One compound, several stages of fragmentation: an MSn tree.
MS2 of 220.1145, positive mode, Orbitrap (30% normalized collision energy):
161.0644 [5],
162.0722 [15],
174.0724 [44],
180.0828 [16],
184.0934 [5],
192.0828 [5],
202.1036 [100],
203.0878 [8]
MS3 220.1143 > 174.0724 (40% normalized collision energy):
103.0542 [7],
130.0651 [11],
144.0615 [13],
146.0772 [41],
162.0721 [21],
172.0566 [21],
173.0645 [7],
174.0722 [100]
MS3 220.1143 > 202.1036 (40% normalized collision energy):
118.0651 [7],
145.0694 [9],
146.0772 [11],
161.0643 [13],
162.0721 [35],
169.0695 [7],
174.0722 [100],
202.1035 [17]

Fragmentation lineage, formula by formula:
C11H15BNO3+ -(C2H6O)-> C9H9BNO2+
C11H15BNO3+ -(H2O)-> C11H13BNO2+
- What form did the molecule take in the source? [M+H-H2O]+
- Neutral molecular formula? C11H16BNO4
- Identify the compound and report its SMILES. NCC1OB(O)c2c(OCCCO)cccc21
- Molecule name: Epetraborole
